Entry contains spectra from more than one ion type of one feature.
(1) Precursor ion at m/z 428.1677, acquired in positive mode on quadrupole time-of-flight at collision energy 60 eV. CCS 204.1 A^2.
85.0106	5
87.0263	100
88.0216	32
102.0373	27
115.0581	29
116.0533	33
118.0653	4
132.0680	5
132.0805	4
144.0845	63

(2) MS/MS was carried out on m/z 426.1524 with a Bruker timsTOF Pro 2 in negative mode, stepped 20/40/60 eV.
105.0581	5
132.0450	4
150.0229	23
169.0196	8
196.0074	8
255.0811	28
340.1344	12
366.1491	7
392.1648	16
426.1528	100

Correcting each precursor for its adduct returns 427.1604 from 428.1677 as [M+H]+, 427.1597 from 426.1524 as [M-H]-.
FORMULA: C19H29N3O4S2
FRAGMENTS: from the [M-H]- precursor, 392.1648 C19H26N3O4S-, 340.1344 C15H22N3O4S-, 255.0811 C11H15N2O3S-, 196.0074 C8H6NO3S-, 150.0229 C4H8NO3S-
SMILES: C1CSCCC(C)N1CC(=O)Nc1ccc(C)c(S(=O)(=O)N2CCOCC2)c1
NAME: 2-(5-methyl-1,4-thiazepan-4-yl)-N-[4-methyl-3-(morpholine-4-sulfonyl)phenyl]acetamide
